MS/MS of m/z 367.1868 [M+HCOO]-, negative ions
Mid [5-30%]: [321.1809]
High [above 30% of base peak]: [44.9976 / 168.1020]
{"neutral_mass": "322.1893", "candidate_formulas": "C15H28F2N2OS (-1.4 ppm), C17H26N2O4 (-2.0 ppm), C10H23FN8O3 (+2.7 ppm); 10 CHNOPSFCl formulas within 5 ppm", "formula": "C17H26N2O4", "fragments": "321.1809 C17H25N2O4-", "smiles": "c1cc(OC)cc(OC)c1NC(=O)NCC(O)C1CCCCC1", "name": "1-(2-cyclohexyl-2-hydroxyethyl)-3-(2,4-dimethoxyphenyl)urea", "instrument": "Orbitrap ID-X", "collision_energy": "NCE 20"}
